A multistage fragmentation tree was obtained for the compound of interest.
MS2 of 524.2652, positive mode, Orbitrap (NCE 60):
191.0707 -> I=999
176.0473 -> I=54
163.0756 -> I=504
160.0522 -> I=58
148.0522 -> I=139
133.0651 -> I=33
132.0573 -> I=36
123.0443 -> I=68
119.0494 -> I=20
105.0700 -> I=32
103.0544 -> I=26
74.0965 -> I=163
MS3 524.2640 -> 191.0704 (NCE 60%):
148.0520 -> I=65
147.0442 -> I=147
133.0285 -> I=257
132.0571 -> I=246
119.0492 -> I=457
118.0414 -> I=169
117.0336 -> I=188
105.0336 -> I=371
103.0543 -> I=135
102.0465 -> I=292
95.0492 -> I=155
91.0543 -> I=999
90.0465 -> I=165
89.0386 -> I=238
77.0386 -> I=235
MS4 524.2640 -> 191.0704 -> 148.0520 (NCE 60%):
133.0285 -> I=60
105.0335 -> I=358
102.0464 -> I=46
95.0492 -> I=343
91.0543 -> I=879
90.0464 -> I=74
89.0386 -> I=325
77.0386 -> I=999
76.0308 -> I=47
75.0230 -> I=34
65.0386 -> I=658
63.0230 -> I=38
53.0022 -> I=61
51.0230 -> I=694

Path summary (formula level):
C30H38NO7+ -(C19H27NO4)-> C11H11O3+ -(C2H3O)-> C9H8O2+
{"adduct": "[M+H]+", "formula": "C30H37NO7", "smiles": "CCN(CC)C(=O)CC(C)(C(=O)C=Cc1ccc(OC)c(OC)c1)C(=O)C=Cc1ccc(OC)c(OC)c1", "name": "TML-6"}
